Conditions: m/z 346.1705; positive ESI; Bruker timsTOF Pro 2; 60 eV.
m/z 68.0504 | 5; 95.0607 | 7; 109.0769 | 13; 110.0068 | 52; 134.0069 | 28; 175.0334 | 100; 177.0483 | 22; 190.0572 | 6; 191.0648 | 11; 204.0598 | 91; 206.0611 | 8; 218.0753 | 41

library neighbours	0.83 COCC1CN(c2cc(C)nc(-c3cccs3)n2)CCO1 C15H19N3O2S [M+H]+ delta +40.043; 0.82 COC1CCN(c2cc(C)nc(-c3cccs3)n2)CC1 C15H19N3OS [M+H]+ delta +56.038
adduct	[M+H]+
neutral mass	345.1623
candidate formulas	C17H23N5OS (+2.6 ppm), C11H25F2N5O3S (-4.0 ppm), C16H27NO5S (+6.5 ppm), C19H24ClN3O (+7.1 ppm), C13H25F2NO7 (+9.6 ppm); 46 CHNOPSFCl formulas within 10 ppm
formula	C17H23N5OS
fragments	218.0753 C11H12N3S+; 204.0598 C10H10N3S+; 177.0483 C9H9N2S+; 175.0334 C9H7N2S+; 109.0769 C6H9N2+; 95.0607 C5H7N2+; 68.0504 C4H6N+
smiles	Cc1cc(N(C)CC(=O)N2CCN(C)CC2)nc(-c2cccs2)n1
